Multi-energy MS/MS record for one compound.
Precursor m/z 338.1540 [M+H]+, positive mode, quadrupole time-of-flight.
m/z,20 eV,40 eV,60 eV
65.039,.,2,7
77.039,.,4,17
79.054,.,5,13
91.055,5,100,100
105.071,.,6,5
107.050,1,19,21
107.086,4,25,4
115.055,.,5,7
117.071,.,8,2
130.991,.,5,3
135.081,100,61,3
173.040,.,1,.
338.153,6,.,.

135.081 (C9H11O+) is most intense at low collision energy but is overtaken by 91.055 (C7H7+) at high collision energy.
FORMULA: C16H23N3O3S
SMILES: c1cccc(OCC)c1CN(C)S(=O)(=O)c1cnn(C(C)C)c1
NAME: N-[(2-ethoxyphenyl)methyl]-N-methyl-1-(propan-2-yl)-1H-pyrazole-4-sulfonamide
